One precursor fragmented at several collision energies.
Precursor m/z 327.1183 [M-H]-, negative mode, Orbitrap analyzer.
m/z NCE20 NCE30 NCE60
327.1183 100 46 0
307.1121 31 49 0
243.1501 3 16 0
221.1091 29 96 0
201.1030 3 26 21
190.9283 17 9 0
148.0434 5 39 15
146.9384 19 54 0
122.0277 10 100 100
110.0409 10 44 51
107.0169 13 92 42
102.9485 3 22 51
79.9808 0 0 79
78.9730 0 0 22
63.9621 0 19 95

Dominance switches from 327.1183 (C15H20FN2O3S-) to 122.0277 (C3H8NO2S-) across the collision energy range.
1. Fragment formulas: 307.1121 C15H19N2O3S-; 221.1091 C12H14FN2O-; 201.1030 C12H13N2O-; 148.0434 C5H10NO2S-; 122.0277 C3H8NO2S-; 110.0409 C6H5FN-; 107.0169 C3H7O2S-; 79.9808 H2NO2S-
2. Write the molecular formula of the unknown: C15H21FN2O3S
3. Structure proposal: CCCS(=O)(=O)N1CCC(C(=O)Nc2ccccc2F)CC1
